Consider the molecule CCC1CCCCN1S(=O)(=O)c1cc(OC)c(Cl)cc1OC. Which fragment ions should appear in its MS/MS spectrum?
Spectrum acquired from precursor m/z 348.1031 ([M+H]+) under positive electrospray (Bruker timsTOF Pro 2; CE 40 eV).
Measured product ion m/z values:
big peaks [>30%]:
108.0572,141.0105,143.0262,77.0385,171.0209,187.0161,159.0214
Collision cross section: 173.7
